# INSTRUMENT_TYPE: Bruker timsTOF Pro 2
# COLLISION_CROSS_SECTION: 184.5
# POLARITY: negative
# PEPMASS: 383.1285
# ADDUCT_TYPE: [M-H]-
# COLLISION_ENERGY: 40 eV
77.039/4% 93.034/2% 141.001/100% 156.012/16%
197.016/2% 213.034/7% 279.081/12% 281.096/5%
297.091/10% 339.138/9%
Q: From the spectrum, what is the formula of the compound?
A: C17H24N2O6S
Q: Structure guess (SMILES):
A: CC(C)OC1CCN(C(=O)CNS(=O)(=O)c2ccc(C(=O)O)cc2)CC1
